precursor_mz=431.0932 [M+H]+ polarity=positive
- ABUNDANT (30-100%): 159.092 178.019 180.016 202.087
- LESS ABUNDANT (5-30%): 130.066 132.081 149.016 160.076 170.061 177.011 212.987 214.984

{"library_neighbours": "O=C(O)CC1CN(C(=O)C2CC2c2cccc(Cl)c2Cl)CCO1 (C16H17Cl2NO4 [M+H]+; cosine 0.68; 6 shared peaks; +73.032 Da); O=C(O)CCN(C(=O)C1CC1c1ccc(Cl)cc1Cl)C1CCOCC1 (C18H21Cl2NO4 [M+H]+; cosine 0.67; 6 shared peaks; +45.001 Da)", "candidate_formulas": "C22H20Cl2N2O3 (+1.9 ppm), C13H19F5O10 (-9.1 ppm), C21H18O10 (-9.5 ppm); 312 CHNOPSFCl formulas within 10 ppm", "formula": "C22H20Cl2N2O3", "fragments": "212.987 C10H7Cl2O+; 202.087 C12H12NO2+; 177.011 C10H6ClO+; 170.061 C11H8NO+; 160.076 C10H10NO+; 159.092 C10H11N2+; 132.081 C9H10N+; 130.066 C9H8N+", "smiles": "COC(=O)C(Cc1c[nH]c2ccccc12)NC(=O)C1CC1c1ccc(Cl)cc1Cl", "instrument": "Bruker timsTOF Pro 2", "collision_energy": "40 eV", "ccs": "195.9"}
